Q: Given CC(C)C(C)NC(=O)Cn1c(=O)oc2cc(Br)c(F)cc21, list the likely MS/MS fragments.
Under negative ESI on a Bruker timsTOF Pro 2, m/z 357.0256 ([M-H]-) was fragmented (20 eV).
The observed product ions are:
199.951 : 2% = C7H4BrFN- / 215.947 : 12% = C7H4BrFNO- / 241.950 : 4% = C8H4BrFN2O- / 243.942 : 100% = C8H4BrFNO2- / 313.035 : 5% = C13H15BrFN2O- / 357.026 : 97% = C14H15BrFN2O3-
